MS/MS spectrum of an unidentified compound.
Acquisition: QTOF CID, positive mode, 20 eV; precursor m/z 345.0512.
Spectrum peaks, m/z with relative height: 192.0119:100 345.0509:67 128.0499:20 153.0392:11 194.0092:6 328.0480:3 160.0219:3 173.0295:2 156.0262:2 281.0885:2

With [M+H]+ as the ion type, we get M = 345.0512 - 1.0073 = 344.0439.
Note: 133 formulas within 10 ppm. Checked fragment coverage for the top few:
C12H8N8O3S -0.2 ppm, 100%
C12H14ClN4O4P -0.6 ppm, 99%
C14H11F3N2O3S -0.9 ppm, 100%
C17H10F2N2O2S +2.4 ppm, 100%
Explained-intensity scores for C17H10F2N2O2S and C12H8N8O3S are indistinguishable; the molecular formula is C17H10F2N2O2S (+2.4 ppm, RDBE 13).
Fragment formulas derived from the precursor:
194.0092 C6H6F2NO2S+, loss of C11H5N
192.0119 C9H6NO2S+, loss of C8H5F2N
128.0499 C9H6N+, loss of C8H5F2NO2S
Cleavage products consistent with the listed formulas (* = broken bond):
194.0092 *c1cc(F)c(NS(*)(=O)=O)c(F)c1
192.0119 *S(=O)(=O)c1cccc2cccnc12
128.0499 *c1cccc2cccnc12
The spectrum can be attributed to N-(4-ethynyl-2,6-difluorophenyl)quinoline-8-sulfonamide, C17H10F2N2O2S, C(#C)c1cc(F)c(NS(=O)(=O)c2cccc3cccnc23)c(F)c1.
